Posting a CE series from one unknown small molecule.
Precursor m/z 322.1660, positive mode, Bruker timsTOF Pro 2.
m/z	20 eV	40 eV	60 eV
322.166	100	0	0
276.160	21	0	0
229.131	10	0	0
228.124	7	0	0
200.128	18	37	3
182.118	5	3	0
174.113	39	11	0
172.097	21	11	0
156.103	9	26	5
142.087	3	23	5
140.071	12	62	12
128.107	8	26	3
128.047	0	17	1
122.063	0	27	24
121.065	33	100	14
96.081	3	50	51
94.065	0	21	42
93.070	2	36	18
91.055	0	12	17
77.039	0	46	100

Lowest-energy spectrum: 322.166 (C17H24NO5+) on top. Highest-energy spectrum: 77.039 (C6H5+) on top.
ADDUCT	[M+H]+
FRAGMENTS	276.160 C16H22NO3+; 229.131 C11H19NO4+; 200.128 C10H18NO3+; 174.113 C8H16NO3+; 172.097 C8H14NO3+; 156.103 C8H14NO2+; 142.087 C7H12NO2+; 140.071 C7H10NO2+
FORMULA	C17H23NO5
SMILES	COCC1(C(=O)O)CCN(C(=O)C(C)Oc2ccccc2)CC1
